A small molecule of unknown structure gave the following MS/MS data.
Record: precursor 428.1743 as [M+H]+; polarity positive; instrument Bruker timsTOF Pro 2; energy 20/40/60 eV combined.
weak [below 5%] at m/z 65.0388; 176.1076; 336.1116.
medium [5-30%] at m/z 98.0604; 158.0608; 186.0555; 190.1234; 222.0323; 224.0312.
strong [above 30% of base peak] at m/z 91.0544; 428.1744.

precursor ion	C23H27ClN3O3+
diagnostic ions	91.0544 = benzyl/tropylium
formula	C23H26ClN3O3
rdbe	12
groups	amide, lactam, tertiary amine, benzene ring, morpholine, aryl chloride
smiles	O=C(NCC1CN(Cc2ccccc2)CCO1)c1ccc(Cl)c(N2CCCC2=O)c1
